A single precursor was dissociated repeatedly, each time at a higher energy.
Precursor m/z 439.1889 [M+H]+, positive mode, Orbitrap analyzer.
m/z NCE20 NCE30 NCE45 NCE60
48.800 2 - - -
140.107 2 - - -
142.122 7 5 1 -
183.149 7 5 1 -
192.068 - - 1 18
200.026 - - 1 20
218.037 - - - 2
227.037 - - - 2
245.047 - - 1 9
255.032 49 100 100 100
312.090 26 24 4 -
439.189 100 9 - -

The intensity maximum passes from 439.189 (C24H28ClN4O2+) at low energy to 255.032 (C14H8ClN2O+) at high energy.
Question: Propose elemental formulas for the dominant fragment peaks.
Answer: 312.090 C17H15ClN3O+; 255.032 C14H8ClN2O+; 192.068 C13H8N2+
Question: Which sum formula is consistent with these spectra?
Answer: C24H27ClN4O2
Question: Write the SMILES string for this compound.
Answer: O=C(c1ccc2ncn(-c3ccc(Cl)cc3)c2c1)N1CCCN(CC2CCCO2)CC1
